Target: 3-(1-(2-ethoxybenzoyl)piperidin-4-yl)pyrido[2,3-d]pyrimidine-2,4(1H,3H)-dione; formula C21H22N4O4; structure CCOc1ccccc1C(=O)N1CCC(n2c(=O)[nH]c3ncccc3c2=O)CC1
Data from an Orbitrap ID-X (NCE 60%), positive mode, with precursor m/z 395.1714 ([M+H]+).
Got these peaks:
Minor, below 5%: 65.0383 [C5H5+]	95.0488 [C6H7O+]. Intermediate, 5-30%: 131.0488 [C9H7O+]	93.0695 [C7H9+]	149.0594 [C9H9O2+]	103.0539 [C8H7+]	91.0539 [C7H7+]	55.0176 [C3H3O+]. Dominant, above 30% of base peak: 121.0644 [C8H9O+]	121.0281 [C7H5O2+].
